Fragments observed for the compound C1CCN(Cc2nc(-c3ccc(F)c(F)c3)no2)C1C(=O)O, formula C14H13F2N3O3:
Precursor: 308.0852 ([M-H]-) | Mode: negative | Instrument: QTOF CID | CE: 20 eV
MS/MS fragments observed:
Dominant: 125.072 / 264.095 [C13H12F2N3O-] / 141.067
Intermediate: 138.017 / 113.072 / 123.056 [C6H7N2O-] / 107.062 / 179.042 [C9H5F2N2-] / 82.017 [C3H2N2O-] / 308.086 [C14H12F2N3O3-] / 194.031 [C9H4F2N2O-]
Minor: 194.027 / 114.055 [C5H8NO2-] / 126.057 / 236.098 / 193.056
Collision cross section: 176.7
